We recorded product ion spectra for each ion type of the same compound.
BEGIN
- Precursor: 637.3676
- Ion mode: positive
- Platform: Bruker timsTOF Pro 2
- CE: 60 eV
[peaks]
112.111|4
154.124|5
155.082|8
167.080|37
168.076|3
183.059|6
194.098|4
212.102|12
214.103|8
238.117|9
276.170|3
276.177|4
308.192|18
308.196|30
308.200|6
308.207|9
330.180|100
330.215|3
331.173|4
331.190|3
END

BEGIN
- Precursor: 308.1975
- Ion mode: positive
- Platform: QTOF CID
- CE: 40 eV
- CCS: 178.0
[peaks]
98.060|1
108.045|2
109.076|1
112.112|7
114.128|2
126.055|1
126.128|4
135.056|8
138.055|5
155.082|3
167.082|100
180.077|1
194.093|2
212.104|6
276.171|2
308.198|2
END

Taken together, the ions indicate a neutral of 307.1892 from 637.3676 as [2M+Na]+; 307.1902 from 308.1975 as [M+H]+.
{"formula": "C16H25N3O3", "fragments": "from the [M+H]+ precursor, 212.104 C9H14N3O3+, 167.082 C8H11N2O2+, 138.055 C7H8NO2+, 135.056 C7H7N2O+, 112.112 C7H14N+", "smiles": "O(C)C(=O)c1c(C)nn(CC(=O)N2C(C)CCCC2C)c1C"}
